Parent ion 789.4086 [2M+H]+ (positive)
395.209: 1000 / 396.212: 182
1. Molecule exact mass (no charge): 394.2005
2. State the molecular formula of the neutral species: C22H26N4O3
3. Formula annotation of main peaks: 395.209 C22H27N4O3+
4. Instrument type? Bruker timsTOF Pro 2
5. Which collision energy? stepped 20/40/60 eV
6. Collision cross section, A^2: 288.1
